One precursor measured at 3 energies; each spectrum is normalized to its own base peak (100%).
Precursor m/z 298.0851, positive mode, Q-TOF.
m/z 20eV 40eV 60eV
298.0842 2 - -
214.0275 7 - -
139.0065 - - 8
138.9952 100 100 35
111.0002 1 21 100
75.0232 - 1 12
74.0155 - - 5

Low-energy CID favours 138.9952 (C7H4ClO+), whereas high-energy CID favours 111.0002 (C6H4Cl+).
Ionization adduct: [M+H]+. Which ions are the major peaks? 138.9952 C7H4ClO+, 111.0002 C6H4Cl+, 75.0232 C6H3+. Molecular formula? C14H16ClNO4. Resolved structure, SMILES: c1ccc(C(=O)N(CC(=O)O)C2CCOCC2)c(Cl)c1.
